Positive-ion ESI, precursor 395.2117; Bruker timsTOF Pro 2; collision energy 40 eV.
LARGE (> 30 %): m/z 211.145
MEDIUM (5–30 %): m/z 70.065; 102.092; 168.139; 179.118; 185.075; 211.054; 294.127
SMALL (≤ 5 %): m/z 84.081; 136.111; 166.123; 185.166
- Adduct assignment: [M+H]+
- Monoisotopic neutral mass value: 394.2039
- Molecular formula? C19H30N4O3S
- List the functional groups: methoxy; tertiary amine; urea; pyrrolidine; thiazole
- Structure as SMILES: COC1CCN(C2CCCC2NC(=O)Nc2ncc(C3CCOCC3)s2)C1
- Name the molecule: rac-3-[(1R,2S)-2-(3-methoxypyrrolidin-1-yl)cyclopentyl]-1-[5-(oxan-4-yl)-1,3-thiazol-2-yl]urea
